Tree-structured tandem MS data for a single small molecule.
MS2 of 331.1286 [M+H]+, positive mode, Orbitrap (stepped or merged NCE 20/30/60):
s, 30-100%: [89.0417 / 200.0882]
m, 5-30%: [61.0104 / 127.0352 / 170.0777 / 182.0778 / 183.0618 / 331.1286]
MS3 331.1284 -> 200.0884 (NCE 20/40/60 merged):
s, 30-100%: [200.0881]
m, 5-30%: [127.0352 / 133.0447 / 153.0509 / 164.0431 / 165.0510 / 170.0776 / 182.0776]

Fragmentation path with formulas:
C15H21F2N2O2S+ -(C5H9NOS)-> C10H12F2NO+
{"formula": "C15H20F2N2O2S", "smiles": "CSCC(C)NC(=O)NC1CCOC1c1ccc(F)c(F)c1", "name": "rac-1-[(2R,3S)-2-(3,4-difluorophenyl)oxolan-3-yl]-3-[1-(methylsulfanyl)propan-2-yl]urea"}
